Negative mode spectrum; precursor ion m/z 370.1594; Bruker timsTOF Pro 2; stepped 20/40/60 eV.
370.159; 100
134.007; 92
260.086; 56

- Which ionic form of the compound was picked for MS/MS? [M-H]-
- Formula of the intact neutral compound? C20H25N3O2S
- Precursor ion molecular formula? C20H24N3O2S-
- Can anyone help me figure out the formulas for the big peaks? 260.086 C13H14N3OS-; 134.007 C7H4NS-
- Structure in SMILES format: O=C(NCc1nc2ccccc2s1)C1CCCN1C(=O)C1CCCCC1
